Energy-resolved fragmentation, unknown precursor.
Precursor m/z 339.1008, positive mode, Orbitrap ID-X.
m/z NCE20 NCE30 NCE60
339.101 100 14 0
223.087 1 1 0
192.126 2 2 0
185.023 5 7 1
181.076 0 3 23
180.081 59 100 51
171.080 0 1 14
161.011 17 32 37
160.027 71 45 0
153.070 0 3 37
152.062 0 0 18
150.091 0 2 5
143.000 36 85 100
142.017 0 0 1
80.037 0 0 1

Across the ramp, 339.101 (C18H16ClN4O+) is the base peak at the low end and 143.000 (C5H4ClN2O+) at the high end.
Adduct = [M+H]+
Fragments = 181.076 C12H9N2+, 180.081 C13H10N+, 160.027 C5H7ClN3O+, 153.070 C12H9+, 152.062 C12H8+, 143.000 C5H4ClN2O+
Formula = C18H15ClN4O
Smiles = Cn1cc(Cl)c(C(=O)NN=Cc2ccc3c4c(cccc24)CC3)n1
Name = 4-chloro-N'-(1,2-dihydro-5-acenaphthylenylmethylene)-1-methyl-1H-pyrazole-3-carbohydrazide
